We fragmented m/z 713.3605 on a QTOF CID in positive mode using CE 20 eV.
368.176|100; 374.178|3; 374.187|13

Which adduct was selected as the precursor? [2M+Na]+
Molecular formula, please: C19H24FN3O2
